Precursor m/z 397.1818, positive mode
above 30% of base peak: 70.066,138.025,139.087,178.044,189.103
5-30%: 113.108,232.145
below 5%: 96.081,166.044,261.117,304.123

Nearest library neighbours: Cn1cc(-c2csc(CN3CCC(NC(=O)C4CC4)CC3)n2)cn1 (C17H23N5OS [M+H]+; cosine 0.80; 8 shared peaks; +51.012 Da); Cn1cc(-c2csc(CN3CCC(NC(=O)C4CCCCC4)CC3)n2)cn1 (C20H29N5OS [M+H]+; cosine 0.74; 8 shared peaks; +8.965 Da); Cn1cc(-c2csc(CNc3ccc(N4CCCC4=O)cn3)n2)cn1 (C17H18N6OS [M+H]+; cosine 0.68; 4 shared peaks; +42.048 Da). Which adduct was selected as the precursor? [M+H]+. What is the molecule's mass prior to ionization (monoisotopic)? 396.1732. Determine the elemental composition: C20H24N6OS. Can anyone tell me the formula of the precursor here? C20H25N6OS+. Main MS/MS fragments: 178.044 C8H8N3S+; 139.087 C7H11N2O+; 70.066 C4H8N+. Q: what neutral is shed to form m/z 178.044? C12H17N3O. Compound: 3-(1-{[4-(1-methyl-1H-pyrazol-4-yl)-1,3-thiazol-2-yl]methyl}piperidin-4-yl)-1-phenylurea. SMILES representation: Cn1cc(-c2csc(CN3CCC(NC(=O)Nc4ccccc4)CC3)n2)cn1. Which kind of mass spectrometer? Bruker timsTOF Pro 2. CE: 40 eV. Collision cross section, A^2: 201.0.
